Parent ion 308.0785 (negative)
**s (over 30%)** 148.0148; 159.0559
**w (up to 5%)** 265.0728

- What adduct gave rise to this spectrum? [M-H]-
- Which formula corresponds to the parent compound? C15H11N5O3
- The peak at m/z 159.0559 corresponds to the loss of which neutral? C6H3N3O2
- Enter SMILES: NC(=O)c1nccnc1C(=O)Nc1cccc(-c2ncco2)c1
- Instrument: Orbitrap ID-X
- Collision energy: NCE 20
